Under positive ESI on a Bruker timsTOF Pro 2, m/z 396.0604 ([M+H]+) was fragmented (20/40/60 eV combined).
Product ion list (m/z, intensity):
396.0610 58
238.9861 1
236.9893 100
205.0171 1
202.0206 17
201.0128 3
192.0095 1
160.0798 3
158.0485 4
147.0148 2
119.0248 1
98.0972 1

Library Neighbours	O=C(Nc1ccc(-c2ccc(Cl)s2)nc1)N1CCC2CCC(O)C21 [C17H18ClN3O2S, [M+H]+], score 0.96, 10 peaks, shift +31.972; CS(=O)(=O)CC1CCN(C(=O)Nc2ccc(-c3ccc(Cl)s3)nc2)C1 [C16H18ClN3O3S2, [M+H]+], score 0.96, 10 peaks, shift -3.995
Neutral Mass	395.0529
Formula	C17H18ClN3O2S2
Fragments	236.9893 C10H6ClN2OS+, 160.0798 C7H14NOS+
Smiles	c1(NC(=O)N2CCC3CCC(C2)S3=O)ccc(-c2ccc(Cl)s2)nc1
